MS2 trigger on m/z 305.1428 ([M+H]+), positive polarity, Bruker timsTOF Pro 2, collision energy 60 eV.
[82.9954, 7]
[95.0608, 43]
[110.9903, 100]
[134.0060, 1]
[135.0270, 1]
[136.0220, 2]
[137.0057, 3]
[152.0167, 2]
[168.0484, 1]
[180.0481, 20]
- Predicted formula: C15H20N4OS
- Resolved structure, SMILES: Cn1ccnc1CN1CCCN(C(=O)c2ccsc2)CC1
